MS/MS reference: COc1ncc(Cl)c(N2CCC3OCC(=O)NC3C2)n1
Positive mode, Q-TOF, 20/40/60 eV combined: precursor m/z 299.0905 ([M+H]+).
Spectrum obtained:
299.091	100
224.059	12
210.044	4
196.028	8
184.028	4
172.028	14
160.028	4
143.001	15
82.066	4
Ion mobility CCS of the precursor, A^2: 160.2
